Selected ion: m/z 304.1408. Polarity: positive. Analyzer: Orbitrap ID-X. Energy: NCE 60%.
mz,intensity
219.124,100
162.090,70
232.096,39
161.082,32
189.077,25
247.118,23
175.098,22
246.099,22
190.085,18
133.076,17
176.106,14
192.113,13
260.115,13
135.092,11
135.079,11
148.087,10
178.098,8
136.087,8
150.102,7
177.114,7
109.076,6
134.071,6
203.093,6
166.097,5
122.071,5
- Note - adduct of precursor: [M+H]+
- Possible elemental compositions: C14H17N5O3 (+1.3 ppm), C10H22FNO8 (+1.9 ppm), C11H18FN5O4 (-2.5 ppm), C12H22N3O4P (-4.2 ppm); 15 CHNOPSFCl formulas within 5 ppm
- what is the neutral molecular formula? C14H17N5O3
- Which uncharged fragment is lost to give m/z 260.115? C2H4O
- Inferred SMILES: n1c2c(c(=O)n(C)c(=O)n2C)n2c(C)c(C)n(CC(C)=O)c12
